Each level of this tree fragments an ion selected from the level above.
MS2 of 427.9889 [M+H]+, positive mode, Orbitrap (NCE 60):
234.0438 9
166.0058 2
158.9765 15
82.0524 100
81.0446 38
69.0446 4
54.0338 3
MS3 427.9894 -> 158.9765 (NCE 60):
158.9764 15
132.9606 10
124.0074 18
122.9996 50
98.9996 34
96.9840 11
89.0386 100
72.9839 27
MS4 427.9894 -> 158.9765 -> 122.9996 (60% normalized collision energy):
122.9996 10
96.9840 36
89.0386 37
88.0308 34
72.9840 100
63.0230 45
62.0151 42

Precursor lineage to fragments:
C18H14Cl4N3O+ -(C11H9Cl2N3O)-> C7H5Cl2+ -(ClH)-> C7H4Cl+
Formula	C18H13Cl4N3O
Smiles	Clc1ccc(CON=C(Cn2ccnc2)c2ccc(Cl)cc2Cl)c(Cl)c1
Name	oxiconazole
